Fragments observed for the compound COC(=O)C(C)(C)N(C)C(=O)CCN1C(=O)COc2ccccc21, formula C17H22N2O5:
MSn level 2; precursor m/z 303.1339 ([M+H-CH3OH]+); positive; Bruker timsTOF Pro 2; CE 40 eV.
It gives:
* 72.0813[90] = C4H10N+
* 107.0490[3] = C7H7O+
* 126.0917[100] = C7H12NO+
* 134.0606[27] = C8H8NO+
* 154.0866[19] = C8H12NO2+
* 162.0554[18] = C9H8NO2+
* 204.0651[2] = C11H10NO3+
